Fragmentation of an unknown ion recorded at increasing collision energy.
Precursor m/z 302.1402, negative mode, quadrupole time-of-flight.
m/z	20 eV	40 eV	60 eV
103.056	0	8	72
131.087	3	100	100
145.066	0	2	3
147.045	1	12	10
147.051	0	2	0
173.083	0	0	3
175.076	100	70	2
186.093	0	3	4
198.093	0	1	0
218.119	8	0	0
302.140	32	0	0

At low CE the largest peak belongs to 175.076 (C11H11O2-); by high CE, 131.087 (C10H11-) is largest.
adduct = [M-H]-
fragments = 175.076 C11H11O2-, 147.045 C9H7O2-, 131.087 C10H11-, 103.056 C8H7-
formula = C17H21NO4
name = 2-[4-(4-cyclobutylbenzoyl)morpholin-2-yl]acetic acid
smiles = O=C(O)CC1CN(C(=O)c2ccc(C3CCC3)cc2)CCO1
